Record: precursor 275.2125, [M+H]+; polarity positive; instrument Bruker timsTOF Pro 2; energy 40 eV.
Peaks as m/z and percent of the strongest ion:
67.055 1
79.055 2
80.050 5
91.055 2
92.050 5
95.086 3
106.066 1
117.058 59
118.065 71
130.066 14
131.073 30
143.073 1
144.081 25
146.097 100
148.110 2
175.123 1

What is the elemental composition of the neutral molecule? C17H26N2O
Can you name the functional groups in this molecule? alcohol; secondary amine; pyridine
Compound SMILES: CC1CCCC1(O)CNC(c1ccccn1)C1CCC1
State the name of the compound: 1-({[cyclobutyl(pyridin-2-yl)methyl]amino}methyl)-2-methylcyclopentan-1-ol
